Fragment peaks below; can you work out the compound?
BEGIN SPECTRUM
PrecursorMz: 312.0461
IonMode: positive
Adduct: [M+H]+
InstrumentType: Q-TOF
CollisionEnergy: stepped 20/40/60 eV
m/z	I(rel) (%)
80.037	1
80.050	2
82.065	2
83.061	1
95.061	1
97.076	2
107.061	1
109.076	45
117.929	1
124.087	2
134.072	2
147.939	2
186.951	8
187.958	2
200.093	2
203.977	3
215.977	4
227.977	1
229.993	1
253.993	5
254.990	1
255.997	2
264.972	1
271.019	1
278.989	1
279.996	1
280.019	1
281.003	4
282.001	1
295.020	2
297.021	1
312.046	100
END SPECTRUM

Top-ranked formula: C11H14BrN5O
Which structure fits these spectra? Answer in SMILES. COc1nc(Nc2c(C)nn(C)c2C)ncc1Br
